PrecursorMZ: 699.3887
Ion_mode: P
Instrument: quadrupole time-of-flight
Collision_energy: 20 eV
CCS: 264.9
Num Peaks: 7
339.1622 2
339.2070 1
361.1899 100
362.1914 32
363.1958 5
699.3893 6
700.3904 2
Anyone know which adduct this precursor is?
[2M+Na]+
Candidate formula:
C21H26N2O2
In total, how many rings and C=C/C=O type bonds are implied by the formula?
10
